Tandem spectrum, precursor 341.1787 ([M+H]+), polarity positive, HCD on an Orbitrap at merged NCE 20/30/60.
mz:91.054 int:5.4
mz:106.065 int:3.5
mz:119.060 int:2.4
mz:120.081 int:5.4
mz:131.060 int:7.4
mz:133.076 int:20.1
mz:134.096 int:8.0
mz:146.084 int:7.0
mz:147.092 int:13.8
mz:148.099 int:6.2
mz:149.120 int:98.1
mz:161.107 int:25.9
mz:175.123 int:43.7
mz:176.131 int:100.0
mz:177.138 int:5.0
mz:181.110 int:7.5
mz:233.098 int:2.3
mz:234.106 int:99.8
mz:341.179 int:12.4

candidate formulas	C18H28O4S (+1.7 ppm), C19H24N4S (-2.2 ppm), C21H25ClN2 (+2.3 ppm); 22 CHNOPSFCl formulas within 5 ppm
formula	C19H24N4S
rdbe	10
smiles	CCN(CC)c1ccc(C=NNC(=S)NCc2ccccc2)cc1
